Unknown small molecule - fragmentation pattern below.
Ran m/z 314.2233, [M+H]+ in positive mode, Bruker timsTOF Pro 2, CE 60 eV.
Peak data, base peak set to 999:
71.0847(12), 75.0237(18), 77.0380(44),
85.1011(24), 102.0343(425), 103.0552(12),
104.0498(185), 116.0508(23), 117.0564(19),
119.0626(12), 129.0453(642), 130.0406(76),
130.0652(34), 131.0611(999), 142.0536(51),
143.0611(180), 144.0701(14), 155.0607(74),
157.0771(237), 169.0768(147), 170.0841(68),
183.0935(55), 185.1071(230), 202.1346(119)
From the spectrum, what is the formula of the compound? C19H27N3O. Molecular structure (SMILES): c1(C#N)ccc(N2CCC(NC(=O)CC(CC)CC)CC2)cc1.
